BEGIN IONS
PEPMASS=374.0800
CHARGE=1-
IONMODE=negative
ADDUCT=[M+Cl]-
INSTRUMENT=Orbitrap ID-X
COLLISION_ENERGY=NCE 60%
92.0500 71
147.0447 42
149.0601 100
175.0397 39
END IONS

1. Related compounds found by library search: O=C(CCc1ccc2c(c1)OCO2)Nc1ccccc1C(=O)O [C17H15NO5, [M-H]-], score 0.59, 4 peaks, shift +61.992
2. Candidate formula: C19H17NO5
3. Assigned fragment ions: 175.0397 C10H7O3-, 149.0601 C9H9O2-, 147.0447 C9H7O2-, 92.0500 C6H6N-
4. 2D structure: O=C(O)c1ccc(NC(=O)C2CC2c2ccc3c(c2)OCCO3)cc1
